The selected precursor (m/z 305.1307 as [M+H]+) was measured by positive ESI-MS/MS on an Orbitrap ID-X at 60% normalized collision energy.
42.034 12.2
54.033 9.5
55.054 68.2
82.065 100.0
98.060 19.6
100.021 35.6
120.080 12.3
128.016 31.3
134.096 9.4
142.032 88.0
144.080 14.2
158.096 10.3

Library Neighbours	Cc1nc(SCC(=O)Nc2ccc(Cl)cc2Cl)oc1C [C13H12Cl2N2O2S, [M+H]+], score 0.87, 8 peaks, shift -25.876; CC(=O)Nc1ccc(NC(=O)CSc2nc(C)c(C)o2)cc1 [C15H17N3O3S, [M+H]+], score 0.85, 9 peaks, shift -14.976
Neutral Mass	304.1245
Formula	C16H20N2O2S
Fragments	142.032 C6H8NOS+; 128.016 C5H6NOS+; 100.021 C4H6NS+
Groups	amide, thioether, benzene ring
Smiles	c1ccc(CC)c(NC(=O)CSc2nc(C)c(C)o2)c1C
Name	2-[(4,5-dimethyl-1,3-oxazol-2-yl)sulfanyl]-N-(2-ethyl-6-methylphenyl)acetamide
